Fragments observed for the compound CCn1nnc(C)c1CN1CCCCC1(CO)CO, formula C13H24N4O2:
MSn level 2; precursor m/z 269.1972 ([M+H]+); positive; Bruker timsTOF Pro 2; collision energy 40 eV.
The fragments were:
96.0561	100	C4H6N3+
124.0873	72	C6H10N3+
112.0872	17	C5H10N3+
158.1181	12	C8H16NO2+
84.0563	9	C3H6N3+
110.0969	3	C7H12N+
140.1075	3	C8H14NO+
81.0707	3	C6H9+
Ion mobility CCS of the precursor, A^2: 163.0
